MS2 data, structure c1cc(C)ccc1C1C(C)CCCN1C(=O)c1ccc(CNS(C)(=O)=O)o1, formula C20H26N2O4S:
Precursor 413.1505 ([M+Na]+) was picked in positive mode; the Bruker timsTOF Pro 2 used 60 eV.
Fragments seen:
mz_values: [81.033, 171.080, 128.062, 119.085, 91.055, 143.084, 206.017, 119.049, 121.100, 166.009, 172.078, 130.074, 67.056, 188.080, 81.071, 80.058]
intensity_values: [999, 963, 326, 277, 99, 48, 47, 45, 44, 40, 37, 35, 34, 34, 32, 31]
ann: ["C5H5O+", "C12H11O+", "C10H8+", "C9H11+", "C7H7+", null, null, null, null, null, null, null, null, null, "C6H9+", null]
Collision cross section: 200.8
